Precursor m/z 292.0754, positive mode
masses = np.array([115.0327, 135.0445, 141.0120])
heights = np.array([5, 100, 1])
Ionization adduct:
[M+H]+
Possible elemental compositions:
C13H13N3O3S (+1.2 ppm), C11H15FNO5P (+3.2 ppm), C10H20ClF2NS2 (-4.3 ppm), C7H16Cl2FN5O2 (+5.5 ppm), C12H16Cl2FN3 (-8.3 ppm); 50 CHNOPSFCl formulas within 10 ppm
So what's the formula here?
C13H13N3O3S
Canonical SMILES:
Cc1cnc(NC(=O)NCc2ccc3c(c2)OCO3)s1
Instrument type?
Bruker timsTOF Pro 2
Collision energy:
20 eV
CCS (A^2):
163.5
